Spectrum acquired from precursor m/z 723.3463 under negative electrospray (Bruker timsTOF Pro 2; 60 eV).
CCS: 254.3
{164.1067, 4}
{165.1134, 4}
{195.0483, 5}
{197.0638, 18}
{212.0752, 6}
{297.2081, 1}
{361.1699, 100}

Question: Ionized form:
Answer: [2M-H]-
Question: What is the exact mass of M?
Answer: 362.1776
Question: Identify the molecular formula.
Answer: C18H26N4O2S
Question: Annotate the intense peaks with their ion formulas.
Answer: 212.0752 C10H14NO2S-, 197.0638 C10H13O2S-, 195.0483 C10H11O2S-
Question: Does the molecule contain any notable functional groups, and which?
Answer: sulfonamide, benzene ring, piperidine
Question: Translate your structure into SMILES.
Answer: CCC(C)c1ccc(S(=O)(=O)N2CCCC(c3n[nH]c(C)n3)C2)cc1
